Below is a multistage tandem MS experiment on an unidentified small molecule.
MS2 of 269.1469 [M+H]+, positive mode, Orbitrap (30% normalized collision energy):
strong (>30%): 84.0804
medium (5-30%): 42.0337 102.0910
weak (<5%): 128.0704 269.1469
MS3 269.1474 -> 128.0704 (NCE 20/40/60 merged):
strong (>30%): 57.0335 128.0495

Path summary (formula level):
C11H20F3N2O2+ -(C5H10F3N)-> C6H10NO2+
Formula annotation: C11H19F3N2O2
Annotated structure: C1N(C(=O)NC(C(C)C)C(F)(F)F)CC1(O)CC
